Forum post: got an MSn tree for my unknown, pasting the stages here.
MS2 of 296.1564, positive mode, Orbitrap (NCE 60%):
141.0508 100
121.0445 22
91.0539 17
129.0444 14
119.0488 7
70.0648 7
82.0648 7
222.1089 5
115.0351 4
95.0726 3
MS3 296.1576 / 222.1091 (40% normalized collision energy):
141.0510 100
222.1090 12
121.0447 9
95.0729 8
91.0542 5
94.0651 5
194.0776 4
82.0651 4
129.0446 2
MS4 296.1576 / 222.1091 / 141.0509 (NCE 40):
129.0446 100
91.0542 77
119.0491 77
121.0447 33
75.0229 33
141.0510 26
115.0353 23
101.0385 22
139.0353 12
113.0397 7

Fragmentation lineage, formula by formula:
C15H20F2N3O+, minus C2H6N2O gives C13H14F2N+, minus C5H7N gives C8H7F2+
1. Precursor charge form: [M+H]+
2. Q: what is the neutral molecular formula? C15H19F2N3O
3. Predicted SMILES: CN1C(=O)NC2CN(CCc3ccc(F)c(F)c3)CCC21
